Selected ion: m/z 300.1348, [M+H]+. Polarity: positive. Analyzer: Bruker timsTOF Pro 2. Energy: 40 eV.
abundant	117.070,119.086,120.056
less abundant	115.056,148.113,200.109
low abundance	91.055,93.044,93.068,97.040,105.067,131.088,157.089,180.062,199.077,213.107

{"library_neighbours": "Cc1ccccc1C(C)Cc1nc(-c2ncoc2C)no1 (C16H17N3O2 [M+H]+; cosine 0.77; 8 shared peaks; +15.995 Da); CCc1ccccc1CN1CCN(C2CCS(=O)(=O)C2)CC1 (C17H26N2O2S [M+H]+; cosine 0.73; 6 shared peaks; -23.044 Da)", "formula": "C16H17N3O3", "precursor_ion": "C16H18N3O3+", "fragments": "148.113 C10H14N+, 120.056 C6H6N3+, 119.086 C9H11+, 117.070 C9H9+, 115.056 C9H7+", "diagnostic_ions": "91.055 = benzyl/tropylium", "smiles": "c1c(C)ccc(C)c1CN(C)C(=O)c1cnc(C(=O)O)cn1"}
